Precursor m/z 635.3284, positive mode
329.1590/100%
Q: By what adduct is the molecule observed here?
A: [2M+Na]+
Q: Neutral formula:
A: C15H22N4O3
Q: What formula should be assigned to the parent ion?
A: C30H44N8NaO6+
Q: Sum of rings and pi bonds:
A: 7
Q: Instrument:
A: Bruker timsTOF Pro 2
Q: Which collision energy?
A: 40 eV
Q: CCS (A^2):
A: 251.3
